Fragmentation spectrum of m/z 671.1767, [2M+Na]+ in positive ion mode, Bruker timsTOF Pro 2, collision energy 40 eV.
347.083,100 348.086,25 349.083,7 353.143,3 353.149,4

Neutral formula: C18H16N2O2S.
